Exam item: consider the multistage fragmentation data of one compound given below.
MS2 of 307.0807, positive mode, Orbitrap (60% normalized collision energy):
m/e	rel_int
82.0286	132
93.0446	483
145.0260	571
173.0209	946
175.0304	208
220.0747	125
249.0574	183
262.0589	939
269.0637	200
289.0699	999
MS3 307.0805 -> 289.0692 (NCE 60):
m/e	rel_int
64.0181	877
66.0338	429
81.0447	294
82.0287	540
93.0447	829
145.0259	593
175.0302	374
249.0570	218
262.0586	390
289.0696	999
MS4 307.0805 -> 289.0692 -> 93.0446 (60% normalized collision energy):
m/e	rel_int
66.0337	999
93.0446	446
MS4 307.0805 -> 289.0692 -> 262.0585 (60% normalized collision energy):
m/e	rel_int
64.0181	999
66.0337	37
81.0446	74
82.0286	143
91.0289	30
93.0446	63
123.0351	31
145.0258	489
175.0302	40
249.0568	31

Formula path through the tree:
C14H10F3N4O+ -(H2O)-> C14H8F3N4+ -(CHN)-> C13H7F3N3+
ADDUCT	[M+H]+
FORMULA	C14H9F3N4O
SMILES	c1c(C(=O)Nc2cccn3cnnc23)cccc1C(F)(F)F
NAME	N-{[1,2,4]TRIAZOLO[4,3-A]PYRIDIN-8-YL}-3-(TRIFLUOROMETHYL)BENZAMIDE
